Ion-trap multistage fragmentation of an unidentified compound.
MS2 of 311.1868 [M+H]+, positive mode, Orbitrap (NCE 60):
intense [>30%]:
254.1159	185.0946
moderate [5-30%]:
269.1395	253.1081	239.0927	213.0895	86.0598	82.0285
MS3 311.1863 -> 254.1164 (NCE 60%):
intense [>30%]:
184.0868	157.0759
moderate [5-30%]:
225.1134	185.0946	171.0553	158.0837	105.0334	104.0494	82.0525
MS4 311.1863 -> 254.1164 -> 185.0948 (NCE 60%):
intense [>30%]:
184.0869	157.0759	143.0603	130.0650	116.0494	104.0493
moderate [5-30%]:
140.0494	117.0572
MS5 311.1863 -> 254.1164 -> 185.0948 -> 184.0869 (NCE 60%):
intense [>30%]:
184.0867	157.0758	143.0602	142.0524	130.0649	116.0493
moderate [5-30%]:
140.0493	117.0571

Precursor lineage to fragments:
C18H23N4O+ -(C4H9)-> C14H14N4O+ -(C3H3NO)-> C11H11N3+ -(H)-> C11H10N3+
{"formula": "C18H22N4O", "smiles": "COc1ccccc1-c1c(C)nn2c(NC(C)C)cc(C)nc12"}
